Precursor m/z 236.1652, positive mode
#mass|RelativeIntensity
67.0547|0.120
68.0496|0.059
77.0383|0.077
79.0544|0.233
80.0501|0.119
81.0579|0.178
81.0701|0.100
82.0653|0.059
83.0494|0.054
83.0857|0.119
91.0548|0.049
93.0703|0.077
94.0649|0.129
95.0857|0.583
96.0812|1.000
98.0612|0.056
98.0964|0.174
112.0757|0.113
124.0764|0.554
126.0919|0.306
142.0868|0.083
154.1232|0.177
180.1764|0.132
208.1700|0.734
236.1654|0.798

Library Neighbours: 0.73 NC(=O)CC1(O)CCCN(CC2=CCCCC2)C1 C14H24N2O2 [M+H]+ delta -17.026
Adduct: [M+H-H2O]+
Neutral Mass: 253.1678
Formula: C14H23NO3
Fragments: 208.1700 C13H22NO+, 154.1232 C9H16NO+, 126.0919 C7H12NO+, 124.0764 C7H10NO+, 96.0812 C6H10N+, 95.0857 C7H11+, 81.0579 C5H7N+, 79.0544 C6H7+
Smiles: C=CC(C)(O)C(=O)N1CCOC2(CCCCC2)C1
Name: 2-hydroxy-2-methyl-1-{1-oxa-4-azaspiro[5.5]undecan-4-yl}but-3-en-1-one
Instrument: Bruker timsTOF Pro 2
Collision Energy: 40 eV
Ccs: 151.4
